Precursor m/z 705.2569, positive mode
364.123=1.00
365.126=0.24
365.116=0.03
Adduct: [2M+Na]+
Formula: C19H17F2N3O
Fragments: 364.123 C19H17F2N3NaO+
Instrument: Bruker timsTOF Pro 2
Collision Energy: 20/40/60 eV combined
Ccs: 248.3
